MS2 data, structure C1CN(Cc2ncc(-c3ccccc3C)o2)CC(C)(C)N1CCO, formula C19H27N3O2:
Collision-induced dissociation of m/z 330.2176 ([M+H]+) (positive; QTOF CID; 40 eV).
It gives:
70.0649 = 0.07 = C4H8N+ | 88.0756 = 0.22 = C4H10NO+ | 98.0964 = 0.09 = C6H12N+ | 112.1122 = 0.20 = C7H14N+ | 115.0546 = 0.08 | 117.0701 = 1.00 | 171.1499 = 0.49 = C9H19N2O+ | 172.0761 = 0.44 = C11H10NO+
